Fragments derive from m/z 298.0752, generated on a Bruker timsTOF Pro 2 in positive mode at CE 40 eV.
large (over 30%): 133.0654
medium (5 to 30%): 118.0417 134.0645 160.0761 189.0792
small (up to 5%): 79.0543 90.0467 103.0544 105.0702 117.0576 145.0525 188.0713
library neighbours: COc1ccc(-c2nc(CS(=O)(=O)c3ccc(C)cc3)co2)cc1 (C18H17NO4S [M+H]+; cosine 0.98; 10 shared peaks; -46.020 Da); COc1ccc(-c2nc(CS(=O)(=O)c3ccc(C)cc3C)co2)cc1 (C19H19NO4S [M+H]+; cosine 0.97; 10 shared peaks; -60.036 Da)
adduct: [M+H]+
candidate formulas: C12H13FN3O3P (+0.2 ppm), C10H16FNO6S (-1.1 ppm), C13H15NO5S (+2.8 ppm); 43 CHNOPSFCl formulas within 10 ppm
formula: C13H15NO5S
rdbe: 7
smiles: COc1ccc(-c2nc(CS(=O)(=O)CCO)co2)cc1
